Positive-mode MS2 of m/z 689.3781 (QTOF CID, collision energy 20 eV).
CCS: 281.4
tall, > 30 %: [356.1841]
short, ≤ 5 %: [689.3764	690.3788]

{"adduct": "[2M+Na]+", "formula": "C19H27NO4", "fragments": "356.1841 C19H27NNaO4+"}
